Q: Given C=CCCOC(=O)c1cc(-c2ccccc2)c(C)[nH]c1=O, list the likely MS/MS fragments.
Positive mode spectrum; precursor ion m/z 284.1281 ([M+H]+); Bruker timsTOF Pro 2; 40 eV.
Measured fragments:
**Strong (>30%)** 212.071 [C13H10NO2+] / 129.070
**Medium (5-30%)** 156.081 [C11H10N+] / 157.065 / 184.076 [C12H10NO+] / 115.054 / 128.062
**Weak (<5%)** 169.052 [C11H7NO+] / 166.066 [C12H8N+] / 141.070 / 127.054
CCS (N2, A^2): 166.9
